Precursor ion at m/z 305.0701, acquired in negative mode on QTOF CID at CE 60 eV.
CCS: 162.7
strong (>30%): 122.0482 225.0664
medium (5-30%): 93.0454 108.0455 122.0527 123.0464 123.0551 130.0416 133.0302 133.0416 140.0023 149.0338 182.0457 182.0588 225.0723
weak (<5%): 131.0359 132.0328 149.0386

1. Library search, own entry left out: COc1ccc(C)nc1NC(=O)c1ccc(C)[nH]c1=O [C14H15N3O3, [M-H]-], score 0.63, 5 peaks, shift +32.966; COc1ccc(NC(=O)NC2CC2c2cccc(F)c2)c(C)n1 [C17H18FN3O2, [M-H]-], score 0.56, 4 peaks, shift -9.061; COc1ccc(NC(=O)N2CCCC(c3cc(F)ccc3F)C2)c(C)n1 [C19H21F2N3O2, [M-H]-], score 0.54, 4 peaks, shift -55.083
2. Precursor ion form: [M-H]-
3. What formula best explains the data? C15H15ClN2O3
4. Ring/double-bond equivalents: 9
5. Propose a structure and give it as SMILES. COc1cccc(Cl)c1CC(=O)Nc1c[nH]c(=O)c(C)c1
